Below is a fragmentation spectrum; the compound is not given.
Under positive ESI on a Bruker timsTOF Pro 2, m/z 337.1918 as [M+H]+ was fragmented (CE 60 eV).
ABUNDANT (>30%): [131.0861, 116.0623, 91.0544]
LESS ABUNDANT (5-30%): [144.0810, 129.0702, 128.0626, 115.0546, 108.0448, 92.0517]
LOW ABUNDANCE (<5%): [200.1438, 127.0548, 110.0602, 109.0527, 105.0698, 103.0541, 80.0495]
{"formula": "C21H24N2O2", "name": "4-[({1-[1-(2-methylphenyl)cyclopropanecarbonyl]pyrrolidin-3-yl}oxy)methyl]pyridine", "smiles": "Cc1ccccc1C1(C(=O)N2CCC(OCc3ccncc3)C2)CC1"}
